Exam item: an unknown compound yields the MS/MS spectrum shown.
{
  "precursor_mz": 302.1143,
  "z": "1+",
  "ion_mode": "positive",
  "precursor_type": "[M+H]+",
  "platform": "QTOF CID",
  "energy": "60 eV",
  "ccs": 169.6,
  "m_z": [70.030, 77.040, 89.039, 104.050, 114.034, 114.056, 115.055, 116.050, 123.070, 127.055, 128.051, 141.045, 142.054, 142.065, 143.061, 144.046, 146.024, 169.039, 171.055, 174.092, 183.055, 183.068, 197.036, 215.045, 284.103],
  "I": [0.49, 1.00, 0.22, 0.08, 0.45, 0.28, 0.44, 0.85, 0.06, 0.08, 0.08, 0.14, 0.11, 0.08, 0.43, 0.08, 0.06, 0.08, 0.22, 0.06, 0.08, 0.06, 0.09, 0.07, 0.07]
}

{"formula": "C15H15N3O4", "smiles": "O=C(O)c1cc(C(=O)N2CCOCC2)n(-c2ccccc2)n1", "name": "5-(morpholine-4-carbonyl)-1-phenyl-1H-pyrazole-3-carboxylic acid"}
